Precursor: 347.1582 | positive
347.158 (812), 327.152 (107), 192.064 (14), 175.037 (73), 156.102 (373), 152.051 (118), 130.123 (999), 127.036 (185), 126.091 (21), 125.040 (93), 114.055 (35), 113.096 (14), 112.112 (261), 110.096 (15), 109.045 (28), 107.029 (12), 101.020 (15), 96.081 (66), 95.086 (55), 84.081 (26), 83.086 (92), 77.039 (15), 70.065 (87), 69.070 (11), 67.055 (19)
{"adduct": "[M+H]+", "candidate_formulas": "C9H21F3N8OS (-0.5 ppm), C16H21F3N2O3 (+1.4 ppm), C10H22F3N6O2P (+4.4 ppm), C15H23FN2O6 (-8.9 ppm), C14H23FN4O3S (+9.9 ppm); 66 CHNOPSFCl formulas within 10 ppm", "formula": "C16H21F3N2O3", "smiles": "CC1(CO)CCN(C(=O)NCc2c(F)cccc2OC(F)F)CC1", "name": "N-{[2-(difluoromethoxy)-6-fluorophenyl]methyl}-4-(hydroxymethyl)-4-methylpiperidine-1-carboxamide", "instrument": "Bruker timsTOF Pro 2", "collision_energy": "20/40/60 eV combined", "ccs": "176.7"}
